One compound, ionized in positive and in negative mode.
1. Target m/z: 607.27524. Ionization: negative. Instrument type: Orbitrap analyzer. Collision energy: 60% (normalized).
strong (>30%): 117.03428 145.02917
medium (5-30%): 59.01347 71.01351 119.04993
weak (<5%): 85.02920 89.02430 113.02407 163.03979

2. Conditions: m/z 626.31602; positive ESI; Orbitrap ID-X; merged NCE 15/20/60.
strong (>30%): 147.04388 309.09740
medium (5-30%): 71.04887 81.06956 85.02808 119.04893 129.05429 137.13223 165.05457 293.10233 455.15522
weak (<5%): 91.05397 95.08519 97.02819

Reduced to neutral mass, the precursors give 608.2825 from 607.27524 as [M-H]-, 608.2822 from 626.31602 as [M+NH4]+.
formula: C31H44O12
fragments: from the [M-H]- precursor, 145.02917 C9H5O2-; 119.04993 C8H7O-; 117.03428 C8H5O-; 71.01351 C3H3O2-; 59.01347 C2H3O2-
name: ligurobustoside C
smiles: CC(C)=CCCC(C)=CCOC1OC(CO)C(OC(=O)C=Cc2ccc(O)cc2)C(OC2OC(C)C(O)C(O)C2O)C1O
main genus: Ligustrum
